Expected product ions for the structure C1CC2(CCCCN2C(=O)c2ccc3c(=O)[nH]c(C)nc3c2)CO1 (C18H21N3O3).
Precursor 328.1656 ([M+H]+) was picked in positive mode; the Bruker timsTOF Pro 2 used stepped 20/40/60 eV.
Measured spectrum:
90.034 [3] <C6H4N+>
118.029 [31]
124.112 [4] <C8H14N+>
159.056 [13] <C9H7N2O+>
187.051 [66] <C10H7N2O2+>
328.166 [100] <C18H22N3O3+>
CCS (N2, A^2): 179.6
